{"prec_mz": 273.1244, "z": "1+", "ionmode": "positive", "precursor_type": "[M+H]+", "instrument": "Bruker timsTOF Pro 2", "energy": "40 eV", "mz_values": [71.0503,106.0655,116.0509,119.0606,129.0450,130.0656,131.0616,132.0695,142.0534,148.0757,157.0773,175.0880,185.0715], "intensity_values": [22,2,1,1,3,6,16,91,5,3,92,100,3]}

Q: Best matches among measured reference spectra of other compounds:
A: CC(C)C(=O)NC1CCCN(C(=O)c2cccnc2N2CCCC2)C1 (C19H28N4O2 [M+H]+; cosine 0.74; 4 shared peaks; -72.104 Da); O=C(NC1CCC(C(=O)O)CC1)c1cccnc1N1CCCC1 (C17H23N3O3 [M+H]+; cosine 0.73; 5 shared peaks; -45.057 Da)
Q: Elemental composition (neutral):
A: C15H16N2O3
Q: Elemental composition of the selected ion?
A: C15H17N2O3+
Q: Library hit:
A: (2R)-N-[2-(5-methyl-1,3-oxazol-2-yl)phenyl]oxolane-2-carboxamide
Q: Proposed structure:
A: Cc1cnc(-c2ccccc2NC(=O)C2CCCO2)o1
